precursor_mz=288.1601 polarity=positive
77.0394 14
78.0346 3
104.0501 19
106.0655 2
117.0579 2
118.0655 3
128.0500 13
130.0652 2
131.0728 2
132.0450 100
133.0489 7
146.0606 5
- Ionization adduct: [M+H]+
- Top-ranked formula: C17H21NO3
- Which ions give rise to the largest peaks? 146.0606 C9H8NO+, 132.0450 C8H6NO+, 128.0500 C9H6N+, 104.0501 C7H6N+, 77.0394 C6H5+
- Which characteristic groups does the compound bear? carboxylic acid, amide, benzene ring
- Annotated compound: 1-[2-oxo-2-(2,3,4,5-tetrahydro-1H-1-benzazepin-1-yl)ethyl]cyclobutane-1-carboxylic acid
- Structure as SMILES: O=C(CC1(C(=O)O)CCC1)N1CCCCc2ccccc21
- MS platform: Bruker timsTOF Pro 2
- Which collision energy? 60 eV
- CCS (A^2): 163.4
